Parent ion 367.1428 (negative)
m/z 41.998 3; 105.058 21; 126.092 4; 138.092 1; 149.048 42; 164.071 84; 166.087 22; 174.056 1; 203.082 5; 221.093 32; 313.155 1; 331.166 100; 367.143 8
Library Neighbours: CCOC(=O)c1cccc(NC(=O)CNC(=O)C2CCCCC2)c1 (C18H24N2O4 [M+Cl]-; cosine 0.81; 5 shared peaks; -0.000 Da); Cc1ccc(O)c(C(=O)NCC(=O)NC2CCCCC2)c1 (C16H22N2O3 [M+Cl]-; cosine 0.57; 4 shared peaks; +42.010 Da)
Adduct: [M+Cl]-
Formula: C18H24N2O4
Precursor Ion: C18H24ClN2O4-
Fragments: 331.166 C18H23N2O4-, 221.093 C11H13N2O3-, 203.082 C11H11N2O2-, 166.087 C9H12NO2-, 164.071 C9H10NO2-, 126.092 C7H12NO-, 105.058 C7H7N-, 41.998 CNO-
Neutral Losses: ClH (hydrogen chloride) to 331.166
Diagnostic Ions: 41.998 = cyanate
Smiles: COC(=O)c1ccc(NC(=O)CNC(=O)C2CCCCC2)c(C)c1
Name: Methyl 4-(2-(cyclohexanecarboxamido)acetamido)-3-methylbenzoate
Instrument: Orbitrap ID-X, MSn scans merged into one pseudo-MS2
Collision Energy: stepped or merged NCE 15/20/40/60
